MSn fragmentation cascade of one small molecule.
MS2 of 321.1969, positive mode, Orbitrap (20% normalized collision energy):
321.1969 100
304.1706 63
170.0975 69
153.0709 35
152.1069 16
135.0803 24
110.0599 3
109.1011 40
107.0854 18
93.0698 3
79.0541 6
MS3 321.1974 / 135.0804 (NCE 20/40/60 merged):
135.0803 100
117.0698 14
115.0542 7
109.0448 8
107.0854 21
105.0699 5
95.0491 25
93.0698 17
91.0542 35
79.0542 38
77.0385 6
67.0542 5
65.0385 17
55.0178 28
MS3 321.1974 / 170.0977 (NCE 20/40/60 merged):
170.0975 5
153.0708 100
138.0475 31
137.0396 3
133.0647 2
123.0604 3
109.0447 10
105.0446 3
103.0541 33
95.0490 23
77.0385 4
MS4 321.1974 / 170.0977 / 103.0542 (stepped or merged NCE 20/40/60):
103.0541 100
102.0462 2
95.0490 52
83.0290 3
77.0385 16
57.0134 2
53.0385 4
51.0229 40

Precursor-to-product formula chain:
C18H26FN2O2+, minus C9H15FN2O gives C9H11O+
C18H26FN2O2+, minus C9H13NO gives C9H13FNO+, minus CH6FNO gives C8H7+
1. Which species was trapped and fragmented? [M+H]+
2. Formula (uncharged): C18H25FN2O2
3. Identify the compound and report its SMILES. COc1ccc(F)cc1CCNC(=O)C1CC12CCC(N)CC2
